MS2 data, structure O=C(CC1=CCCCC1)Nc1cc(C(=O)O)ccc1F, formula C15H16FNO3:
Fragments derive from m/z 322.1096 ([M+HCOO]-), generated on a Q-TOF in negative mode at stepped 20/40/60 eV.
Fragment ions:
strong (>30%): 264.103 [C14H15FNO3-]
medium (5-30%): 108.045 [C6H6NO-] 322.110
weak (<5%): 155.050 127.057 129.071 276.104 [C15H15FNO3-] 107.038 [C6H5NO-]
